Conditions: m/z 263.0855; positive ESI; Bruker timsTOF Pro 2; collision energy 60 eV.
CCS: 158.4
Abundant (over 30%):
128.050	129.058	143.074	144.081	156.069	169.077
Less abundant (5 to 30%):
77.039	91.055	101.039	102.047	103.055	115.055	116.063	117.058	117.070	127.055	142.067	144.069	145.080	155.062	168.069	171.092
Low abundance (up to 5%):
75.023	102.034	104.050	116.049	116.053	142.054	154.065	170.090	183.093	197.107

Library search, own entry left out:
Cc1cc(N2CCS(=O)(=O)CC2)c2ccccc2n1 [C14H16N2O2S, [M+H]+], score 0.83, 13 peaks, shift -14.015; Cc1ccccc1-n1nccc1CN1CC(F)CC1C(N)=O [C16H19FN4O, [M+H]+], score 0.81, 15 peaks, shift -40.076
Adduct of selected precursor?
[M+H]+
Formulas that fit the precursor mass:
C13H14N2O2S (+2.4 ppm), C5H10F4N6O2 (-7.3 ppm), C6H14F3N4O2P (-9.2 ppm); 33 CHNOPSFCl formulas within 10 ppm
Assigned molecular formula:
C13H14N2O2S
PRECURSOR_FORMULA:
C13H15N2O2S+
Identify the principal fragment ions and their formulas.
169.077 C11H9N2+, 156.069 C10H8N2+, 129.058 C9H7N+, 128.050 C9H6N+, 77.039 C6H5+
Informative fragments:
77.039 = phenyl
Which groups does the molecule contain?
sulfone, benzene ring, pyridine
Propose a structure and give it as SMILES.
O=S1(=O)CCN(c2ccnc3ccccc23)CC1
What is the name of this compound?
4-(quinolin-4-yl)-1lambda6-thiomorpholine-1,1-dione
